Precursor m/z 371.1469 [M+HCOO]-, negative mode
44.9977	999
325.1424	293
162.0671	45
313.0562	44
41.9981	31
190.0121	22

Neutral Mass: 326.1491
Formula: C16H18N6O2
Fragments: 325.1424 C16H17N6O2-, 162.0671 C8H8N3O-, 41.9981 CNO-
Neutral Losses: CH2O2 (formic acid from the adduct) to 325.1424
Diagnostic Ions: 41.9981 = cyanate
Groups: amide; pyridine; piperazine; pyrimidine
Smiles: c1(C)ncncc1C(=O)N1CCN(c2ncccc2C(N)=O)CC1
Instrument: Orbitrap ID-X
Collision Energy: 20% (normalized)
